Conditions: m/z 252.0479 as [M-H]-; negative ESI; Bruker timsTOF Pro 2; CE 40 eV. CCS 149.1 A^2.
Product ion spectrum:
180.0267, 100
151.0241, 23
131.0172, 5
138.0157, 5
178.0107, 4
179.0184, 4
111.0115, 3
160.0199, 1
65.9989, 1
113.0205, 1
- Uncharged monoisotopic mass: 253.0550
- What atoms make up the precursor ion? C12H8F2NO3-
- Exercise: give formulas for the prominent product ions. 180.0267 C9H4F2NO-; 151.0241 C8H3F2N-; 131.0172 C8H2FN-
- Annotation, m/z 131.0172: C8H2FN-
- Assign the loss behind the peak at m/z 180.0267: C3H4O2
- Give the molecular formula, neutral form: C12H9F2NO3
- Calc. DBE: 8
- Predicted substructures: ester; phenol; benzene ring; pyridine; aryl fluoride
- Suggested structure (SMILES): CCOC(=O)c1cnc2c(F)c(F)ccc2c1O
